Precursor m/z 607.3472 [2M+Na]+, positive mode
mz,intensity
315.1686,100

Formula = C16H24N2O3
Precursor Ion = C32H48N4NaO6+
Fragments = 315.1686 C16H24N2NaO3+
Instrument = Bruker timsTOF Pro 2
Collision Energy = 20 eV
Ccs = 262.8
